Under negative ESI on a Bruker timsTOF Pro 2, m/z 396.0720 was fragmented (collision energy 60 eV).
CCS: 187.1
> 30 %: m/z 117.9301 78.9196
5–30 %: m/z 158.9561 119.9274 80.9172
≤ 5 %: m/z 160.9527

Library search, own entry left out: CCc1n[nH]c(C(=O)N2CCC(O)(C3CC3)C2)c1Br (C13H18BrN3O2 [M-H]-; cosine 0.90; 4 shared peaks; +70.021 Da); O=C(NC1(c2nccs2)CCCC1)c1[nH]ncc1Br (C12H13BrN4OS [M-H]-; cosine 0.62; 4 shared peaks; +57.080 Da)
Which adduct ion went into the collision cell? [M-H]-
Neutral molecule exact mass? 397.0790
MolecularFormula: C20H20BrN3O
Product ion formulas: 158.9561 C4H4BrN2-, 78.9196 Br-
Which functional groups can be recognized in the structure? amide; benzene ring; pyrrolidine; pyrazole; aryl bromide
Tentative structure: Cc1n[nH]c(C(=O)N2CCCC2Cc2cccc3ccccc23)c1Br
